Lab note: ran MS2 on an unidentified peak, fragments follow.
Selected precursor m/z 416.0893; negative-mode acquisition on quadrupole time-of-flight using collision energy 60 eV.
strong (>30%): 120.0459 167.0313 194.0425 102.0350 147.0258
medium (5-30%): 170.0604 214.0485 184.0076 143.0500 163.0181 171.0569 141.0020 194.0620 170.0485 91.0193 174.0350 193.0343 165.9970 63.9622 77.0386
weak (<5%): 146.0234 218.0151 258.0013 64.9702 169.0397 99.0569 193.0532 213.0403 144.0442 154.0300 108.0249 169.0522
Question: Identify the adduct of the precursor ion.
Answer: [M-H]-
Question: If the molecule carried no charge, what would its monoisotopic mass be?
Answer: 417.0970
Question: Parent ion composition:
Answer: C17H17F3N3O4S-
Question: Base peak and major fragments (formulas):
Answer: 194.0425 C10H6F2NO-; 120.0459 C7H6NO-; 102.0350 C7H4N-
Question: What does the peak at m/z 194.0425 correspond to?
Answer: C10H6F2NO-
Question: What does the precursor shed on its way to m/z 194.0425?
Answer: C7H11FN2O3S
Question: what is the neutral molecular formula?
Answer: C17H18F3N3O4S
Question: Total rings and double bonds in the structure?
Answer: 9
Question: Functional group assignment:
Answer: amide; lactam; sulfonamide; benzene ring; piperazine; trifluoromethyl; alkyne
Question: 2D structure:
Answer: C#CCC(CC(F)(F)F)NC(=O)c1cccc(S(=O)(=O)N2CCNC(=O)C2)c1
